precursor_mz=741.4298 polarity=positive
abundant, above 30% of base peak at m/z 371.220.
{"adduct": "[2M+H]+", "neutral_mass": "370.2117", "formula": "C19H26N6O2", "instrument": "Bruker timsTOF Pro 2", "collision_energy": "40 eV", "ccs": "266.1"}
